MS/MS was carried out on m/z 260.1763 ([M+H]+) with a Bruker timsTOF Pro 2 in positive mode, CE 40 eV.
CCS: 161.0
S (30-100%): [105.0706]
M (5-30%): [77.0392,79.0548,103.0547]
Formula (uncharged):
C15H21N3O
What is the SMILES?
CCc1nc(CN(CC)Cc2ccccc2C)no1
